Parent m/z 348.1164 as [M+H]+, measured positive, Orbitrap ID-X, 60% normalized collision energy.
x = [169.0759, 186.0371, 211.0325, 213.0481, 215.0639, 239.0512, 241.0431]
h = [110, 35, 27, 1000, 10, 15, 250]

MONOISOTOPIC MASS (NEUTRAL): 347.1092
Which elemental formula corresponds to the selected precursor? C20H18N3OS+
Formula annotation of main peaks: 241.0431 C13H9N2OS+, 213.0481 C12H9N2S+
Loss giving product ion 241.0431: C7H9N
MolecularFormula: C20H17N3OS
Identify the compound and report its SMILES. c12nc3sc(C(=O)NCc4ccccc4)c(N)c3cc1cccc2C
